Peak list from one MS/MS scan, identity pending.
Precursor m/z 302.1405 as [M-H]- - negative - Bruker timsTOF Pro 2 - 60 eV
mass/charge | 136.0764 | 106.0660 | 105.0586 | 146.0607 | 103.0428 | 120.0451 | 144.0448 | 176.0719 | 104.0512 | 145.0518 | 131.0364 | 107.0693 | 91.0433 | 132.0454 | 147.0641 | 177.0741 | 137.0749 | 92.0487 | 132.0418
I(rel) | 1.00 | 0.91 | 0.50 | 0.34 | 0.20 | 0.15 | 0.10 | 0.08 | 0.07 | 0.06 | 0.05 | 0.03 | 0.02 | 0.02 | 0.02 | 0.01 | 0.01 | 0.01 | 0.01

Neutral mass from [M-H]-: 302.1405 + 1.0073 = 303.1478 Da.
Searched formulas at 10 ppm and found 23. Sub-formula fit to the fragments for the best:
C17H21NO4 +2.4 ppm, 98%
C11H22N5O3P +5.8 ppm, 97%
C15H18FN5O -5.8 ppm, 98%
Parsimony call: C17H21NO4 (+2.4 ppm, RDBE 8) beats C15H18FN5O, which covers the fragments equally but needs more heteroatom kinds.
Fragments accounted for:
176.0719 C10H10NO2-, loss of C7H10O2
146.0607 C9H8NO-, loss of C8H12O3
144.0448 C9H6NO-, loss of C8H14O3
136.0764 C8H10NO-, loss of C9H10O3
120.0451 C7H6NO-, loss of C10H14O3
106.0660 C7H8N-, loss of C10H12O4
105.0586 C7H7N-, loss of C10H13O4
104.0512 C7H6N-, loss of C10H14O4
103.0428 C7H5N-, loss of C10H15O4
Rough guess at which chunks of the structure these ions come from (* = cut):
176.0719 *CC(=O)Nc1cc(*)cc(COC)c1
136.0764 *NC(=O)CC1=CCCCC1
Annotated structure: 3-[2-(cyclohex-1-en-1-yl)acetamido]-5-(methoxymethyl)benzoic acid (C17H21NO4), OC(=O)c1cc(COC)cc(NC(=O)CC2=CCCCC2)c1
